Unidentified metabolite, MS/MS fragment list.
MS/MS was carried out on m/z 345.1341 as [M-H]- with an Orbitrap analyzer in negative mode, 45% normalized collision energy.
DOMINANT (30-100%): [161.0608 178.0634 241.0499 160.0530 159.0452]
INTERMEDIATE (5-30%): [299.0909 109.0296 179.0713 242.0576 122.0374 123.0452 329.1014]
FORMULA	C19H22O6
CLASS	Tetrahydrofuran lignans
SMILES	COc1cc(CC2COC(c3ccc(O)c(O)c3)C2CO)ccc1O
NAME	Taxiresinol
